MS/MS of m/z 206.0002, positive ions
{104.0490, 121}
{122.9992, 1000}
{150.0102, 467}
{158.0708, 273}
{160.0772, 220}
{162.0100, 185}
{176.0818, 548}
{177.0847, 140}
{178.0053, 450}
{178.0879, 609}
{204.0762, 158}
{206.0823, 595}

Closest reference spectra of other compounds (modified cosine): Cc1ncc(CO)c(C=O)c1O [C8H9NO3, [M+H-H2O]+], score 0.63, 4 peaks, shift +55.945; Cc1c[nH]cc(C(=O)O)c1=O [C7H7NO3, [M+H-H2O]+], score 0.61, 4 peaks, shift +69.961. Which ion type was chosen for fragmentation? [M+H-H2O]+. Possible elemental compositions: C10H6ClNO3 (-0.6 ppm), C8H2FN3O4 (+2.5 ppm), C5H9ClF3NOS (-4.7 ppm); 11 CHNOPSFCl formulas within 5 ppm. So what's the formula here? C10H6ClNO3. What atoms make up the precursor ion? C10H5ClNO2+. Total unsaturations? 8. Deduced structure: O=C(O)c1c[nH]c2ccc(Cl)cc2c1=O. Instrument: Orbitrap ID-X. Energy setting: NCE 20/30/60 merged.
